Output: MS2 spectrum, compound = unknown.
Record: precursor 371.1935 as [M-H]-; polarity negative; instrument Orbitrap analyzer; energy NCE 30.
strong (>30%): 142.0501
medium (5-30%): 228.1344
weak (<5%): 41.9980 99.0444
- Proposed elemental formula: C16H28N4O6
- Tentative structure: CC(C)C(NC(=O)N1CCN(C(=O)NC(C(=O)O)C(C)C)CC1)C(=O)O
